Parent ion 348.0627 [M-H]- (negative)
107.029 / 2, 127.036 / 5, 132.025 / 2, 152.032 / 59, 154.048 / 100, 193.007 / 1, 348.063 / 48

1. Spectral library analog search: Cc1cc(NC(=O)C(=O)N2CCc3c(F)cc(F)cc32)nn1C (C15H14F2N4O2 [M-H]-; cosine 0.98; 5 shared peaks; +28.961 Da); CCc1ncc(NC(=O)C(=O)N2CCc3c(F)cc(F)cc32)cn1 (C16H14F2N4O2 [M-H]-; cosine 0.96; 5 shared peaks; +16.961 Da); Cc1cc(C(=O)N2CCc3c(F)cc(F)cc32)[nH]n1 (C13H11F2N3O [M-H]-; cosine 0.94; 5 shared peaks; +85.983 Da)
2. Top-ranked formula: C16H13F2N3O2S
3. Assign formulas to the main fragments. 154.048 C8H6F2N-, 152.032 C8H4F2N-, 127.036 C7H5F2-
4. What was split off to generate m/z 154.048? C8H6N2O2S
5. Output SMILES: O=C(Nc1nc(C2CC2)cs1)C(=O)N1CCc2c(F)cc(F)cc21
6. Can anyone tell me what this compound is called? N-(4-cyclopropyl-1,3-thiazol-2-yl)-2-(4,6-difluoro-2,3-dihydro-1H-indol-1-yl)-2-oxoacetamide
7. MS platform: Bruker timsTOF Pro 2
8. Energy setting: 20/40/60 eV combined
9. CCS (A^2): 193.3
